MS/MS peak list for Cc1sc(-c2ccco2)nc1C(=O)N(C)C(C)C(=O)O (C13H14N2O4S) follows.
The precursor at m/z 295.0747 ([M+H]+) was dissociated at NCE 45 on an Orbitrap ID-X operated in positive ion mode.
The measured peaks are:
[mz=192.012 int=100 / mz=164.017 int=99 / mz=70.995 int=64 / mz=110.990 int=54 / mz=166.032 int=46 / mz=138.037 int=45 / mz=210.022 int=39 / mz=58.065 int=39]
